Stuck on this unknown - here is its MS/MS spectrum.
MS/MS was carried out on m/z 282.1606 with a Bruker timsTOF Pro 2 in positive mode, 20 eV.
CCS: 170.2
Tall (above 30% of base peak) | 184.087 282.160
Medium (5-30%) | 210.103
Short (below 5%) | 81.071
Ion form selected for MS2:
[M+H]+
Give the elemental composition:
C17H19N3O
Give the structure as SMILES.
Cc1ccc2ncc(C#N)c(NC3CC(O)C3(C)C)c2c1
